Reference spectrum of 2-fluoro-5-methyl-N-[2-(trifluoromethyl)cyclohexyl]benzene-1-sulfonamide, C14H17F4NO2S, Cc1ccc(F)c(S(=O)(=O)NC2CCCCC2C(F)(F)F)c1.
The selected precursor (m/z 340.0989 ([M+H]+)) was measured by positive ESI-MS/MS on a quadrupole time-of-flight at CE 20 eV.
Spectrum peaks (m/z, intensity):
109.0452; 20 <C7H6F+>
131.0671; 55 <C7H9F2+>
173.0073; 520 <C7H6FO2S+>
175.0030; 22
190.0340; 999 <C7H9FNO2S+>
192.0301; 55
340.0996; 22 <C14H18F4NO2S+>
Ion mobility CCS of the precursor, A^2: 163.8
